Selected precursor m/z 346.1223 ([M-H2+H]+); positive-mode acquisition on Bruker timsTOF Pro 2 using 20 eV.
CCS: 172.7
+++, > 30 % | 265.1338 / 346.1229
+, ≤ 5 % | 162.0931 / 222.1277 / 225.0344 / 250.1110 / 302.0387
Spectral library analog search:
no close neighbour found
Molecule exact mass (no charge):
347.1304
Composition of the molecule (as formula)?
C17H21N3O3S
Formula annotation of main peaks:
265.1338 C17H17N2O+, 250.1110 C16H14N2O+
Give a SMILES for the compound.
Cc1cc(C(=O)Nc2ccc(CS(N)(=O)=O)cc2)c(C)n1C1CC1
